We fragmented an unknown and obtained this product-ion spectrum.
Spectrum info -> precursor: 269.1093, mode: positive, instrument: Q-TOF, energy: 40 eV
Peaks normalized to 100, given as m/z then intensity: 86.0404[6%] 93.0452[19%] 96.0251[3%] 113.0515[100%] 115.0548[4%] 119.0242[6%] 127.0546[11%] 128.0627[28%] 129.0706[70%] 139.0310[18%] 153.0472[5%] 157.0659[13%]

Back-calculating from [M+H]+, 269.1093 - 1.0073 yields a neutral mass of 268.1020 Da.
24 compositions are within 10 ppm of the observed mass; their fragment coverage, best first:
C13H14F2N2O2 -1.2 ppm, 100%
C16H13FN2O +3.1 ppm, 100%
C13H17FN2OS -9.5 ppm, 100%
C9H10F2N8 +8.9 ppm, 92%
The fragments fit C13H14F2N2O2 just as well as C16H13FN2O, but the true formula is C16H13FN2O (+3.1 ppm, RDBE 11).
Fragments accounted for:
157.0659 C11H9O+, loss of C5H5FN2
139.0310 C6H4FN2O+, loss of C10H10
127.0546 C10H7+, loss of C6H7FN2O
113.0515 C5H6FN2+, loss of C11H8O
93.0452 C5H5N2+, loss of C11H9FO
Interpreted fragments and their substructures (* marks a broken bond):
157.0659 *C(=O)C1C2Cc3ccccc3C21
139.0310 *C(=O)Nc1ccc(F)nc1
127.0546 *C1C2Cc3ccccc3C12
113.0515 *Nc1ccc(F)nc1
Annotation: O=C(Nc1ccc(F)nc1)C1C2Cc3ccccc3C21, C16H13FN2O
